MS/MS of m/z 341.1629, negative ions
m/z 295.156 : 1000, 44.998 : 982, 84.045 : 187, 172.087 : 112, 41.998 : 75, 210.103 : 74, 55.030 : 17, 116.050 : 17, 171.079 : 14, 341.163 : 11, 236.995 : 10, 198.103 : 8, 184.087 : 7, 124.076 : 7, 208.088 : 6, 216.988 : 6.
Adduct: [M+HCOO]-
Neutral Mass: 296.1637
Candidate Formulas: C9H22ClFN8 (+2.4 ppm), C17H20N4O (+3.3 ppm), C11H22F2N4O3 (-4.4 ppm), C17H28S2 (+4.9 ppm); 10 CHNOPSFCl formulas within 5 ppm
Formula: C17H20N4O
Fragments: 295.156 C17H19N4O-; 210.103 C13H12N3-; 172.087 C10H10N3-; 84.045 C4H6NO-; 41.998 CNO-
Diagnostic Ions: 41.998 = cyanate
Smiles: O=C(NC1CCc2nnc(Cc3ccccc3)n2C1)C1CC1
Instrument: Orbitrap ID-X
Collision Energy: NCE 15/20/60 merged
